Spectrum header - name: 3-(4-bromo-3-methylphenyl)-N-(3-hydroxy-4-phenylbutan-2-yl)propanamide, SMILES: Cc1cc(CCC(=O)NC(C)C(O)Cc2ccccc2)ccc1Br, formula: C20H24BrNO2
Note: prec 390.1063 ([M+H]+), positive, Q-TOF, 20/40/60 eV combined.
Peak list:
mz 91.0544 intensity 100
mz 131.0861 intensity 75
mz 148.1127 intensity 82
mz 166.1233 intensity 17
mz 182.9812 intensity 16
mz 372.0962 intensity 30
